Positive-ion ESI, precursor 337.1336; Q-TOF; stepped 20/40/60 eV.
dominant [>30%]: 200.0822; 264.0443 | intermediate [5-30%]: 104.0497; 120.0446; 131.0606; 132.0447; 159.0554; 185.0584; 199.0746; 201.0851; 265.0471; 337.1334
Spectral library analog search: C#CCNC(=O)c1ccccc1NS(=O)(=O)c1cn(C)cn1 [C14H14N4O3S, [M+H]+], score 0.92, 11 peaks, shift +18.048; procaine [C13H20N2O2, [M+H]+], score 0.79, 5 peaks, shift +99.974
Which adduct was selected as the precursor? [M+H]+
State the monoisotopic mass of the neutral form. 336.1256
Give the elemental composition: C15H20N4O3S
What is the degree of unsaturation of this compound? 8
Molecular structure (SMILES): CCC(C)NC(=O)c1ccccc1NS(=O)(=O)c1cn(C)cn1
